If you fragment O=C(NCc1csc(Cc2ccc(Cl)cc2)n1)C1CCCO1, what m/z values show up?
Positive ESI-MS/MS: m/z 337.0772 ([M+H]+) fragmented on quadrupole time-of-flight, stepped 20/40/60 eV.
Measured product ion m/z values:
(337.0778 : 66) (C16H18ClN2O2S+), (239.0404 : 10) (C11H12ClN2S+), (222.0144 : 100) (C11H9ClNS+), (187.0453 : 2) (C11H9NS+), (163.0756 : 19), (125.0156 : 93) (C7H6Cl+), (91.0544 : 6) (C7H7+), (89.0380 : 3) (C7H5+), (71.0492 : 11) (C4H7O+), (70.9949 : 11)
